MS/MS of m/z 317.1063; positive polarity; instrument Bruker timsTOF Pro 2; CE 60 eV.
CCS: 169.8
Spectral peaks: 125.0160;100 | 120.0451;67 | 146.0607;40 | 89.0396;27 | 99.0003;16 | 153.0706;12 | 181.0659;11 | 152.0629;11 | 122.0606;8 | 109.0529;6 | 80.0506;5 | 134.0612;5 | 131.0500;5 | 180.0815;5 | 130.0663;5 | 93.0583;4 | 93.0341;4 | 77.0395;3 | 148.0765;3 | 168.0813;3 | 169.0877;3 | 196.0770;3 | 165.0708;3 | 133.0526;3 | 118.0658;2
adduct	[M+H]+
neutral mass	316.0979
precursor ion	C17H18ClN2O2+
fragments	181.0659 C13H9O+, 153.0706 C12H9+, 152.0629 C12H8+, 146.0607 C9H8NO+, 125.0160 C7H6Cl+, 122.0606 C7H8NO+, 120.0451 C7H6NO+, 89.0396 C7H5+
diagnostic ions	125.0160 = chlorobenzyl
formula	C17H17ClN2O2
rdbe	10
groups	lactam; aniline nitrogen; benzene ring; aryl chloride
smiles	c1cccc(OCc2cccc(Cl)c2)c1NC1CCNC1=O
